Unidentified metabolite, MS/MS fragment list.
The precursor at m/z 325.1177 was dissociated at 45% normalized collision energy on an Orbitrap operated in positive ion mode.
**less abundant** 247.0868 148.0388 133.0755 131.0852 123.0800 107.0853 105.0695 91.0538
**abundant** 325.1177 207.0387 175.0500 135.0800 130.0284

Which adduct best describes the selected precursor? [M+H]+. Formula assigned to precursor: C18H17N2O4+. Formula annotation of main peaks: 175.0500 C9H7N2O2+, 135.0800 C9H11O+, 130.0284 C8H4NO+. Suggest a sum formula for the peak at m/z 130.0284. C8H4NO+. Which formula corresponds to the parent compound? C18H16N2O4. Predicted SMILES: c1c(C)cc(C)cc1OCC(=O)NN1C(=O)c2ccccc2C1=O. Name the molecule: 2-(3,5-dimethylphenoxy)-N-(1,3-dioxo-1,3-dihydro-2H-isoindol-2-yl)acetamide.
